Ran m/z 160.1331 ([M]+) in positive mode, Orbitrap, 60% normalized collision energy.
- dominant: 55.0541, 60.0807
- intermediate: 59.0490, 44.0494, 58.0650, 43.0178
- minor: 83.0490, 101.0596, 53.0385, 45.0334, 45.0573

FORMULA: C8H18NO2+
CLASS: Fatty Acyls
GROUPS: carboxylic acid; quaternary ammonium
NAME: delta-Valerobetaine
SMILES: C[N+](C)(C)CCCCC(=O)O
